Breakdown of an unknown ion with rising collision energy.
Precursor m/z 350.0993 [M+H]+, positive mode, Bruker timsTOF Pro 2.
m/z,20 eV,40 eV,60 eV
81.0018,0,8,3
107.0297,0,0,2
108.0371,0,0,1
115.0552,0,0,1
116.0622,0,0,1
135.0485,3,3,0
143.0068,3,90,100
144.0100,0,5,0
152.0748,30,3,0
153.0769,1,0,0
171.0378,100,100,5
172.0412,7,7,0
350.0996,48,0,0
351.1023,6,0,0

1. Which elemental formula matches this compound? C15H21ClFNO3S
2. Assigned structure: CC(CCS(C)(=O)=O)NC(=O)C(C)(C)c1ccc(Cl)cc1F
